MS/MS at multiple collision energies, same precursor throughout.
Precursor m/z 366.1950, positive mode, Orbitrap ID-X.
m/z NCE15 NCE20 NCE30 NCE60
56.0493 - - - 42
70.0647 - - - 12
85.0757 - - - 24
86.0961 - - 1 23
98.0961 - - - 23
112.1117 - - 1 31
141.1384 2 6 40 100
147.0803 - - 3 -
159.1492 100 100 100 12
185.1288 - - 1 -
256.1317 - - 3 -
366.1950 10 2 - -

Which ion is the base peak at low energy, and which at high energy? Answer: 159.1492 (C8H19N2O+) and 141.1384 (C8H17N2+), respectively.
adduct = [M+H]+
formula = C19H28ClN3O2
smiles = CC(C)(O)CN1CCN(C(=O)NC2CC(c3ccc(Cl)cc3)C2)CC1
